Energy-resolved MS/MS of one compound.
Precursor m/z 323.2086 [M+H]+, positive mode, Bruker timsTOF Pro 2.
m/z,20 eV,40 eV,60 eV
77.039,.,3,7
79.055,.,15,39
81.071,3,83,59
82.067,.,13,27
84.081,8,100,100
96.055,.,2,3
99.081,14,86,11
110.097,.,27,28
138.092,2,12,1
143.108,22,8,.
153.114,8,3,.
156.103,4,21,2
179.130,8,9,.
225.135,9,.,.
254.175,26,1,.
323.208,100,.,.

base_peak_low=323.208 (C16H27N4O3+); base_peak_high=84.081 (C5H10N+)
{"formula": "C16H26N4O3", "smiles": "CC(OCC1CCCCO1)C(=O)N1CCCC(n2cncn2)C1"}
